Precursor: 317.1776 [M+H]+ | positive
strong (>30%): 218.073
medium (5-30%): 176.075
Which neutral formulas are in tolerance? C17H21FN4O (+1.2 ppm), C10H18F2N10 (+6.1 ppm), C17H26F2OS (+9.7 ppm); 26 CHNOPSFCl formulas within 10 ppm
Which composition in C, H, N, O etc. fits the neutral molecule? C17H21FN4O
Notes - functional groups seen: urea; benzene ring; pyrrolidine; imidazole; aryl fluoride
Output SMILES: CC1(C)CCCN1C(=O)NCc1ccc(-n2ccnc2)c(F)c1
Instrument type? Bruker timsTOF Pro 2
CE: 40 eV
CCS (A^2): 186.8
